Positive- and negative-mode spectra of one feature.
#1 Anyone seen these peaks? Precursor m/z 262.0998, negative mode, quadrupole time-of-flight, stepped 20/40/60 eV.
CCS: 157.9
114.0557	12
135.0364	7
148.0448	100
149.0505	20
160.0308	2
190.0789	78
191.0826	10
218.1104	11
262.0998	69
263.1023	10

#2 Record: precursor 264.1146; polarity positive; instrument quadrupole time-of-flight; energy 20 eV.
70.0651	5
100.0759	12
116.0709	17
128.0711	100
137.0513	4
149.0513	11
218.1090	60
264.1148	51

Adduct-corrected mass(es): 263.1071 from 262.0998 as [M-H]-, 263.1073 from 264.1146 as [M+H]+.
Question: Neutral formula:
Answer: C13H14FN3O2
Question: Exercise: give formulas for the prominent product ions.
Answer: from the [M+H]+ precursor, 218.1090 C12H13FN3+, 149.0513 C8H6FN2+, 128.0711 C6H10NO2+, 116.0709 C5H10NO2+, 100.0759 C5H10NO+
Question: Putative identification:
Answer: 1-[(4-fluoro-1H-1,3-benzodiazol-2-yl)methyl]pyrrolidine-2-carboxylic acid
Question: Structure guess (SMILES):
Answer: O=C(O)C1CCCN1Cc1nc2c(F)cccc2[nH]1
